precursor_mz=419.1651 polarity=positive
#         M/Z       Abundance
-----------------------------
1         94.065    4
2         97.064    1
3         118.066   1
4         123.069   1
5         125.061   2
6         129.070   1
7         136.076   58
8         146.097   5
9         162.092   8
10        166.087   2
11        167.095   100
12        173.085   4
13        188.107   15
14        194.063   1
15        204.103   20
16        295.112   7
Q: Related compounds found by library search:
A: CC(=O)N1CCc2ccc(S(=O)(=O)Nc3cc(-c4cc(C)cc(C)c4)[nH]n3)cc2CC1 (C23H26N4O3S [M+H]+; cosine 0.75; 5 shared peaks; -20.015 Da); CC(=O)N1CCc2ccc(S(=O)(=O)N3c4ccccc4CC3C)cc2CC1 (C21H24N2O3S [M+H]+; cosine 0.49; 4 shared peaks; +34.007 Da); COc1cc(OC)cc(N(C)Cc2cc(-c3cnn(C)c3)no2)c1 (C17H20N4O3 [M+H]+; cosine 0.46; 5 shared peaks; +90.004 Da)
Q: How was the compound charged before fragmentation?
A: [M+H]+
Q: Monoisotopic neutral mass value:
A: 418.1562
Q: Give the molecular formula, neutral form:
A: C21H26N2O5S
Q: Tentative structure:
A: CC(=O)N1CCc2ccc(S(=O)(=O)N3CCOCC3c3ccc(C)o3)cc2CC1
Q: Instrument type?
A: Bruker timsTOF Pro 2
Q: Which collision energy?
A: 40 eV
